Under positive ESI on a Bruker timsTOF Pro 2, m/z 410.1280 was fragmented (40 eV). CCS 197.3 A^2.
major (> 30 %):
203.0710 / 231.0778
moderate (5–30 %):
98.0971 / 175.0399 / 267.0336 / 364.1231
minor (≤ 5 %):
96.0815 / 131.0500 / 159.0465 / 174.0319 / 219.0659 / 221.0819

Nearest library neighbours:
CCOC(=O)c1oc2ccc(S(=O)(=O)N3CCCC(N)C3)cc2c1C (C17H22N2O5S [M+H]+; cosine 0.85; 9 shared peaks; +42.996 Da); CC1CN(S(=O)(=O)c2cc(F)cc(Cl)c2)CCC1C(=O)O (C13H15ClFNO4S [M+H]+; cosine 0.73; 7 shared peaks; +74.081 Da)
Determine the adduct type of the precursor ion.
[M+H]+
Possible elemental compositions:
C19H23NO7S (+2.9 ppm), C12H23F3N3O7P (-4.5 ppm), C14H30Cl2NO6P (+4.8 ppm), C16H23Cl2F2N5O (-9.9 ppm), C18H16ClN9O (+10.0 ppm); 178 CHNOPSFCl formulas within 10 ppm
Which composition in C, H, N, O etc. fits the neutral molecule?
C19H23NO7S
From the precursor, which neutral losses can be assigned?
CH2O2 (formic acid (or H2O + CO)) to 364.1231
Proposed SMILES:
CCOC(=O)c1oc2ccc(S(=O)(=O)N3CCCCCC3C(=O)O)cc2c1C
